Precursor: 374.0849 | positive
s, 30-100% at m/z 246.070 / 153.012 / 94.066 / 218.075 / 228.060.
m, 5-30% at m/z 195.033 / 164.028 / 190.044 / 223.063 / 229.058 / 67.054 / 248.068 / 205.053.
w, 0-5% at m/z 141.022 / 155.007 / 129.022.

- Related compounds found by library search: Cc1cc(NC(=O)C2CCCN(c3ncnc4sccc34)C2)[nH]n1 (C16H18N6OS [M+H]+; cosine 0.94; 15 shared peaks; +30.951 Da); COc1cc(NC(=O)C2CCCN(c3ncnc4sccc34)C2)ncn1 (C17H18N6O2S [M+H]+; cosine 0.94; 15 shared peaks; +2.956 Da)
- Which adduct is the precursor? [M+H]+
- State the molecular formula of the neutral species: C17H16ClN5OS
- What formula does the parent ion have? C17H17ClN5OS+
- Fragment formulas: 246.070 C12H12N3OS+; 228.060 C12H10N3S+; 218.075 C11H12N3S+; 164.028 C7H6N3S+; 94.066 C6H8N+
- Annotation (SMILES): O=C(Nc1ccc(Cl)cn1)C1CCCN(c2ncnc3sccc23)C1
- Instrument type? Bruker timsTOF Pro 2
- Collision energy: 40 eV
- Collision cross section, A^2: 187.2
